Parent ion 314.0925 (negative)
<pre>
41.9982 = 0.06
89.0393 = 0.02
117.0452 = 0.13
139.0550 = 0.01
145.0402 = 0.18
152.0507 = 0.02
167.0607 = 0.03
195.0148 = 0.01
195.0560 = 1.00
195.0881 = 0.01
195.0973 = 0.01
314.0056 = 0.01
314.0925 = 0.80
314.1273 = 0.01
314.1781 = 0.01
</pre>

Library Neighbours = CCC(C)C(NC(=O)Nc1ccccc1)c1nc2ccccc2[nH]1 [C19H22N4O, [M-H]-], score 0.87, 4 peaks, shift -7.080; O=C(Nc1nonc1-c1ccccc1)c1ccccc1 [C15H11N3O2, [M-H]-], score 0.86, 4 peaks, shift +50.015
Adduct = [M-H]-
Neutral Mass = 315.1008
Candidate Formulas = C12H23Cl2NO4 (-2.0 ppm), C8H15F2N5O6 (+2.3 ppm), C19H13N3O2 (-3.2 ppm), C13H18ClN3O4 (+3.8 ppm), C11H15ClFN7O (-4.1 ppm); 27 CHNOPSFCl formulas within 5 ppm
Formula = C19H13N3O2
Precursor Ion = C19H12N3O2-
Fragments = 145.0402 C8H5N2O-; 117.0452 C7H5N2-; 41.9982 CNO-
Diagnostic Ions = 41.9982 = cyanate
Rdbe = 15
Smiles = O=C(Nc1nnc(-c2ccccc2)o1)c1ccc2ccccc2c1
Instrument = Orbitrap ID-X
Collision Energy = stepped or merged NCE 20/30/60
